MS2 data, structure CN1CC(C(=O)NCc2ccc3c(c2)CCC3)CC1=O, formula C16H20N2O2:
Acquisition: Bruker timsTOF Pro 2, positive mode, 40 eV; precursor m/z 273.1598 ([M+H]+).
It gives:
{"mz": [91.054,98.060,115.054,116.062,129.070,131.086], "ab": [23,2,5,13,8,100]}
Ion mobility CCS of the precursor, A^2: 174.2
